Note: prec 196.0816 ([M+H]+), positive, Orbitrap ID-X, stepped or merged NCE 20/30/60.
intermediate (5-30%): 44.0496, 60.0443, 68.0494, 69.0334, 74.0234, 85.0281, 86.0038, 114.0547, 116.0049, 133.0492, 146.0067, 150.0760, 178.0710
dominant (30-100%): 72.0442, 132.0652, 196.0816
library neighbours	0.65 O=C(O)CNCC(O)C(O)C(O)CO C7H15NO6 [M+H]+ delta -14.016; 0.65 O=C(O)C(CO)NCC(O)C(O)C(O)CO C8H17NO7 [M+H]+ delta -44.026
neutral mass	195.0743
candidate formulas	C6H13NO6 (+0.2 ppm), C7H17NOS2 (-4.3 ppm)
formula	C6H13NO6
fragments	132.0652 C5H10NO3+; 72.0442 C3H6NO+; 60.0443 C2H6NO+
groups	carboxylic acid; alcohol; primary amine
smiles	NC(C(=O)O)C(O)C(O)C(O)CO
name	D-Glucosaminic acid
